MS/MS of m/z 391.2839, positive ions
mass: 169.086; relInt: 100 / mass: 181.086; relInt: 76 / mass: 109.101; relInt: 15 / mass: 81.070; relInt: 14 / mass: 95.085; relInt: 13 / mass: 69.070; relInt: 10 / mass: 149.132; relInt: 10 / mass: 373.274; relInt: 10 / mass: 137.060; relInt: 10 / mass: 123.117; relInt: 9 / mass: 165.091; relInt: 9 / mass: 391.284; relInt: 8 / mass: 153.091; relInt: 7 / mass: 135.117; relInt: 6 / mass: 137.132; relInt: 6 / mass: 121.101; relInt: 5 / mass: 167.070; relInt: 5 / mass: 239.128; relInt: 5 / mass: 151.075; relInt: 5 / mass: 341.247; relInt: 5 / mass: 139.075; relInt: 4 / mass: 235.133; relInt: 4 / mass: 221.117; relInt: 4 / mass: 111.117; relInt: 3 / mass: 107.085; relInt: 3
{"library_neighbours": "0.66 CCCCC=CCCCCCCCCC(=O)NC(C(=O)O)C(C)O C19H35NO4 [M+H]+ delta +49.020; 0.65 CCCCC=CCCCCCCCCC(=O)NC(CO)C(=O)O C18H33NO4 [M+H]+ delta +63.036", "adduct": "[M+H]+", "candidate_formulas": "C22H40F2OS (-0.4 ppm), C24H38O4 (-1.0 ppm), C25H39FS (+2.5 ppm); 11 CHNOPSFCl formulas within 5 ppm", "formula": "C24H38O4", "diagnostic_ions": "69.070 = prenyl cation", "class": "Lipids and lipid-like molecules > Prenol lipids", "np_class": "Terpenoids; Meroterpenoids", "groups": "ketone, alcohol, methoxy, prenyl", "smiles": "COC1=C(OC)C(O)C(CC=C(C)CCC=C(C)CCC=C(C)C)C(C)C1=O", "name": "antroquinonol", "main_family": "Polyporaceae", "instrument": "Orbitrap ID-X", "collision_energy": "NCE 15"}
